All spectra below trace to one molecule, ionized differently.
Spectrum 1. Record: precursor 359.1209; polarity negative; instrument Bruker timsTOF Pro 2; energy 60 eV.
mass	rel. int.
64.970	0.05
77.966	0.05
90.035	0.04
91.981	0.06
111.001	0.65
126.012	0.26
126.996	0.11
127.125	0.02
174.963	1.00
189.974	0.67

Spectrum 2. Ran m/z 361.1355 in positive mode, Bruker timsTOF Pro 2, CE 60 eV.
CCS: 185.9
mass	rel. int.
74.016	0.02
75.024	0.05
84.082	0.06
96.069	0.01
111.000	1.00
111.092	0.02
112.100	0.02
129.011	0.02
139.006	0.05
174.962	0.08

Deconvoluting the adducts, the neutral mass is 360.1282 from 359.1209 as [M-H]-, 360.1282 from 361.1355 as [M+H]+.
Question: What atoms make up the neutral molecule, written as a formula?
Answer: C16H25ClN2O3S
Question: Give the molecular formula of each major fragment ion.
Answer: from the [M-H]- precursor, 189.974 C6H5ClNO2S-, 174.963 C6H4ClO2S-, 111.001 C6H4Cl-, 91.981 CH2NO2S-, 77.966 NO2S-
Question: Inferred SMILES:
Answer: CC1(C)CC(NCCNS(=O)(=O)c2cccc(Cl)c2)C(C)(C)O1
